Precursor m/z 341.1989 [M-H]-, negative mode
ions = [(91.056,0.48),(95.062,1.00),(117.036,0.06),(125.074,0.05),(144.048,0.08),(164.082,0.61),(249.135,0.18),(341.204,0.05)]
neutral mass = 342.2056
candidate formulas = C19H26N4O2 (+1.8 ppm), C15H31FO7 (+2.3 ppm), C11H31ClN8S (-5.6 ppm); 33 CHNOPSFCl formulas within 10 ppm
formula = C19H26N4O2
smiles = Cc1cc(C(=O)NC(Cc2ccccc2)CN2CCOCC2)n(C)n1
instrument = Bruker timsTOF Pro 2
collision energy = 40 eV
ccs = 191.2
